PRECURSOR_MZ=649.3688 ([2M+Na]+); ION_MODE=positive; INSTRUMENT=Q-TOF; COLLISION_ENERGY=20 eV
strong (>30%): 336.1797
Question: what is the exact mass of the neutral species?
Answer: 313.1903
Question: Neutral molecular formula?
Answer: C17H23N5O
